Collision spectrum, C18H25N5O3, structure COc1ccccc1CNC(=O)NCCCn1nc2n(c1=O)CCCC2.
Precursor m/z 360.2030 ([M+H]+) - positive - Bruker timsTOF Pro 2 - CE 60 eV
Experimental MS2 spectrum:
INTENSE [> 30 %]	91.055 [C7H7+], 152.082 [C7H10N3O+]
MODERATE [5–30 %]	82.066, 121.065 [C8H9O+], 180.114 [C9H14N3O+]
FAINT [≤ 5 %]	93.070 [C7H9+], 140.082 [C6H10N3O+]
